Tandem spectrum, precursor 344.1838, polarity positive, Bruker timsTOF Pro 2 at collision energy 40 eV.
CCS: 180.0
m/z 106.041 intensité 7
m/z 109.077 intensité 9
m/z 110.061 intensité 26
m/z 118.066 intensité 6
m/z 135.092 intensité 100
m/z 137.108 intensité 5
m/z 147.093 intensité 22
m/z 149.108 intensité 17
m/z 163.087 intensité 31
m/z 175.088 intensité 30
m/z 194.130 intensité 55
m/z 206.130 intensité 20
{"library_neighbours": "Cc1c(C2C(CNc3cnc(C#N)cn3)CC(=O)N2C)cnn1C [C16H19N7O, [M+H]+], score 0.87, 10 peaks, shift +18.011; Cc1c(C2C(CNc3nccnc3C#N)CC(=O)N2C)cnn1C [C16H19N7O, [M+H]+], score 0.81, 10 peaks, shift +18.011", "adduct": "[M+H]+", "candidate_formulas": "C14H30ClNO6 (+1.0 ppm), C16H21N7O2 (+2.5 ppm), C9H26FN9S2 (+8.3 ppm), C24H22FN (+8.4 ppm); 41 CHNOPSFCl formulas within 10 ppm", "formula": "C16H21N7O2", "precursor_ion": "C16H22N7O2+", "rdbe": "10", "smiles": "Cc1c(C2C(CNc3cncc(C(N)=O)n3)CC(=O)N2C)cnn1C"}
